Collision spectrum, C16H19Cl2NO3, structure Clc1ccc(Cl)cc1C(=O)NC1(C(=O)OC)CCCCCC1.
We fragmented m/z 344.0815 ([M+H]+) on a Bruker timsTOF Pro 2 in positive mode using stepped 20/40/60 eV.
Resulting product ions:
# big peaks (above 30% of base peak)
144.9615; 172.9562; 284.0608
# mid-size peaks (5-30%)
95.0862
CCS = 174.3
